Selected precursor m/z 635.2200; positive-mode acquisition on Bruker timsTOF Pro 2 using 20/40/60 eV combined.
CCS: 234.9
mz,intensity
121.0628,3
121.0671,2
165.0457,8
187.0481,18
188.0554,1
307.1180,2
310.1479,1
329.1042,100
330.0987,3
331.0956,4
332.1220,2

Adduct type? [2M+Na]+. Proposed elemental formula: C14H18N4O2S. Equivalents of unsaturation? 8. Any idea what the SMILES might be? Cc1nc(C)c(CC(=O)Nc2nc(C(C)C)cs2)c(=O)[nH]1.
